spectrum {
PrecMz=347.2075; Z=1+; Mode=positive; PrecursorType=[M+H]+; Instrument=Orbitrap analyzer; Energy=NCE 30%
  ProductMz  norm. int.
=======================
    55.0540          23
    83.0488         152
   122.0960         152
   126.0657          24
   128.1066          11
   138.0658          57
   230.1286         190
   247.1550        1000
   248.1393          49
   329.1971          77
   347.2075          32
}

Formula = C18H26N4O3
Smiles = CC1(C)OC2(CNc3nccc(OC)n3)CC1(NC(=O)C1CC1C)C2
